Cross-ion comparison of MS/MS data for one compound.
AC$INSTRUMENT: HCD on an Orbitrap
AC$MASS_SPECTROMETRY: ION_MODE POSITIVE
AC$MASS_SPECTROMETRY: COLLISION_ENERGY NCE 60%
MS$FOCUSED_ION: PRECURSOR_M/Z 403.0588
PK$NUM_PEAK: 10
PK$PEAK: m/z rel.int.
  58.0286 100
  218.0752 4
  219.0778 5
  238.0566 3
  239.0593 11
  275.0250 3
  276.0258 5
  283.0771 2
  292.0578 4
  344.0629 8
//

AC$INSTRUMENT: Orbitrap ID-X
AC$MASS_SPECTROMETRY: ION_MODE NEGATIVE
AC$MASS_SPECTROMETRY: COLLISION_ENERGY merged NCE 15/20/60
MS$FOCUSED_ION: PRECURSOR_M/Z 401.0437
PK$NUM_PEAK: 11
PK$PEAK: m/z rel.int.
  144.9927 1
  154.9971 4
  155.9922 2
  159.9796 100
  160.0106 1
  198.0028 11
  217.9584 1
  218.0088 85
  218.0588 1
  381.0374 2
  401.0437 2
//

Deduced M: 402.0515 from 403.0588 as [M+H]+, 402.0510 from 401.0437 as [M-H]-.
formula: C16H16F2N2O4S2
fragments: from the [M-H]- precursor, 218.0088 C8H6F2NO2S-; 198.0028 C8H5FNO2S-; 159.9796 C6H2F2OS-; 154.9971 C7H4FOS-
smiles: NC(=O)COc1c(F)cc(SCCNS(=O)(=O)c2ccccc2)cc1F
name: PEPA
